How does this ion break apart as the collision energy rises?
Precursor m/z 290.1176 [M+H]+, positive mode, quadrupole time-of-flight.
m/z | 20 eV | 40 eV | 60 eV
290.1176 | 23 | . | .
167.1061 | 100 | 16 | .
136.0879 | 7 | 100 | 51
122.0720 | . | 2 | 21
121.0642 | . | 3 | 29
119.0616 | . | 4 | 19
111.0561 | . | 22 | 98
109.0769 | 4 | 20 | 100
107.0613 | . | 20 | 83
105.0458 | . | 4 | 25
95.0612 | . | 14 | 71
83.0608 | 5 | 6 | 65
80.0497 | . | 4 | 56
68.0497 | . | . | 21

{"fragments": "136.0879 C7H10N3+; 122.0720 C6H8N3+; 119.0616 C7H7N2+; 111.0561 C5H7N2O+; 109.0769 C6H9N2+; 107.0613 C6H7N2+; 105.0458 C6H5N2+; 95.0612 C5H7N2+", "formula": "C11H19N3O4S", "smiles": "C1(c2cnn(C)c2)CN(S(=O)(=O)CCOC)CCO1"}
